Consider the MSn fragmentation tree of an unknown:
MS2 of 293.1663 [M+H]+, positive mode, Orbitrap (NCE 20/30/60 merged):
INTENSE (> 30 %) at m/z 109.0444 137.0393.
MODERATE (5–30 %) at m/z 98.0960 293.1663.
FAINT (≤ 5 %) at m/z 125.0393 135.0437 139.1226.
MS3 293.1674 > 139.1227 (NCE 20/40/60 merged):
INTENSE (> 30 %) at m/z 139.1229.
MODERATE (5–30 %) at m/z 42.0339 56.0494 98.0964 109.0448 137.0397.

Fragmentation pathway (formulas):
C16H22FN2O2+ -(C8H7FO2)-> C8H15N2+
Formula:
C16H21FN2O2
Structure, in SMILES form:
CC(=O)NCC1CCN(C(=O)c2ccc(F)cc2C)CC1
